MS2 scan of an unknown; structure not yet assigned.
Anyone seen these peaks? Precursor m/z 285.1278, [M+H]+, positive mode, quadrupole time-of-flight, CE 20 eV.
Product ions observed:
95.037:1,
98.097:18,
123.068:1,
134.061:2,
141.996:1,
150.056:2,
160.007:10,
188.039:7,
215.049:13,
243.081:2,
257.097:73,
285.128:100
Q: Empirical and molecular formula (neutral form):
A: C13H20N2O3S
Q: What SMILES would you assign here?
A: O=S(=O)(c1ccc(OCC)nc1)N(C(C)C)C1CC1
